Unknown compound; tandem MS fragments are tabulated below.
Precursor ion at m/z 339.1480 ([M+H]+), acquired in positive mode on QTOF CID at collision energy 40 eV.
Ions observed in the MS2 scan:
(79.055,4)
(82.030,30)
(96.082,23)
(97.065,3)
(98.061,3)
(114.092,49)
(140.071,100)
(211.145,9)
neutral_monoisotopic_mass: 338.1397
To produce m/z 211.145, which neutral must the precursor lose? C6H5ClO
Top-ranked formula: C17H23ClN2O3
What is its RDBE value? 7
Name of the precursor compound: N-[2-(2-chlorophenoxy)butyl]-8-oxa-3-azabicyclo[3.2.1]octane-3-carboxamide
Resolved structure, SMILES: CCC(CNC(=O)N1CC2CCC(C1)O2)Oc1ccccc1Cl
